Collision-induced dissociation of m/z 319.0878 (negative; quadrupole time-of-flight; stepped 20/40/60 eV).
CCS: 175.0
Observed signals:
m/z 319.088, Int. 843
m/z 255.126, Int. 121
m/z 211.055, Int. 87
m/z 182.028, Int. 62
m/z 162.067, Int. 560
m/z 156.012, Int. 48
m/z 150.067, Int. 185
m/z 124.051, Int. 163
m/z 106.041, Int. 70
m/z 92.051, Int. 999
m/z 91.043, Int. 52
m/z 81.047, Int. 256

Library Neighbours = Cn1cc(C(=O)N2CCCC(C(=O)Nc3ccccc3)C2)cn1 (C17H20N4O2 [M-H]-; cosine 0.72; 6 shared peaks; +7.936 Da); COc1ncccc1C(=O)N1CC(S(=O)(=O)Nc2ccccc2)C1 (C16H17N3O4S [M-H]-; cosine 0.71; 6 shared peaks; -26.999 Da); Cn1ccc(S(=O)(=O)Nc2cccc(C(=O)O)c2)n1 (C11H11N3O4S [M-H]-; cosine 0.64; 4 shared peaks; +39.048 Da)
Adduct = [M-H]-
Neutral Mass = 320.0943
Candidate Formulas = C14H16N4O3S (+2.4 ppm), C11H20ClF3N2OS (+4.3 ppm), C13H18ClF5O (-4.9 ppm), C17H18FO3P (-8.4 ppm); 74 CHNOPSFCl formulas within 10 ppm
Formula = C14H16N4O3S
Fragments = 162.067 C8H8N3O-, 150.067 C7H8N3O-, 124.051 C5H6N3O-, 92.051 C6H6N-, 81.047 C4H5N2-
Groups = amide; aniline nitrogen; sulfonamide; benzene ring; pyrazole
Smiles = C1C(S(=O)(=O)Nc2ccccc2)CN1C(=O)c1cc(C)n[nH]1
